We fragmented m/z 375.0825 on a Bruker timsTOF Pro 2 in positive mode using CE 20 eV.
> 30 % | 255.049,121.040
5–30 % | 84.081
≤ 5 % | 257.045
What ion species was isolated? [M+H]+
Formula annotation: C17H19BrN4O
What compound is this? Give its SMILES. O=C(Nc1ccncc1)N1CCCC(Nc2cccc(Br)c2)C1
